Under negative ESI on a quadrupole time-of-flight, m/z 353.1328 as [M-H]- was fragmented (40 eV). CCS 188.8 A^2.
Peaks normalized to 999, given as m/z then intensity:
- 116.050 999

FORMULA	C20H22N2O2S
RDBE	11
SMILES	CC(C)c1cccc2c1CCN(S(=O)(=O)Cc1cccc(C#N)c1)C2
